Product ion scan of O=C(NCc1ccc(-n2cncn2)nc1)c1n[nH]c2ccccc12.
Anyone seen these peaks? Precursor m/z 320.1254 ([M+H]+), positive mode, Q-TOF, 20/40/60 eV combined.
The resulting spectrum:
{"Mz": [320.127,293.115,176.093,175.062,162.066,149.082,145.040,144.056,133.040,132.056,117.045,105.045,90.034,78.035], "h": [1000,218,32,49,55,93,503,96,22,431,28,69,22,26], "assignment": ["C16H14N7O+","","C8H10N5+","","C8H8N3O+","","C8H5N2O+","C8H6N3+","C7H5N2O+","C7H6N3+","C7H5N2+","C6H5N2+","C6H4N+","C5H4N+"]}
CCS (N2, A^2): 186.1
